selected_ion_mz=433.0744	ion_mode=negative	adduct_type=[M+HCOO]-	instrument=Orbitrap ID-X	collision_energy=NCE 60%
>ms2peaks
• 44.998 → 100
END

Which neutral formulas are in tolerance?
C18H17ClN4O2S (+0.3 ppm), C17H15F3O7 (-2.0 ppm), C14H15F3N6S2 (+2.6 ppm), C12H17F4N4O2PS (+4.1 ppm); 105 CHNOPSFCl formulas within 5 ppm
Provide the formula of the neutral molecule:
C18H17ClN4O2S
Double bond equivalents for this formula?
12
What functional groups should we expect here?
nitrile, sulfonamide, benzene ring, pyridine, pyrrolidine, aryl chloride
Structural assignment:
N#Cc1ccc(N2CC3CCN(S(=O)(=O)c4ccccc4Cl)C3C2)nc1
Compound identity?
6-[1-(2-chlorobenzenesulfonyl)-octahydropyrrolo[2,3-c]pyrrol-5-yl]pyridine-3-carbonitrile
